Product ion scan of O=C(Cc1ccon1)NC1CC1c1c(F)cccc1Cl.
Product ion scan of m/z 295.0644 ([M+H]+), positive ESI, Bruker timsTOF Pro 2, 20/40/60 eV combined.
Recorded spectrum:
| M/Z | Int. | Annotation |
| :--- | :--- | :--- |
| 186.049 | 100 | C9H10ClFN+ |
| 169.022 | 9 | C9H7ClF+ |
| 150.072 | 8 | C9H9FN+ |
| 143.007 | 31 | C7H5ClF+ |
| 134.053 | 27 | C9H7F+ |
| 133.045 | 21 | C9H6F+ |
| 82.030 | 10 |  |
